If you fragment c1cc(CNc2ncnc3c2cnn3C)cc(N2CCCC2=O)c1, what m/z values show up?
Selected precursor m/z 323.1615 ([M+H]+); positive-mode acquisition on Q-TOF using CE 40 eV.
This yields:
91.055 (4%) <C7H7+>
118.066 (8%) <C8H8N+>
119.073 (4%) <C8H9N+>
129.070 (5%) <C10H9+>
130.066 (5%) <C9H8N+>
131.076 (5%)
132.081 (3%) <C9H10N+>
146.097 (27%) <C10H12N+>
174.092 (100%) <C11H12NO+>
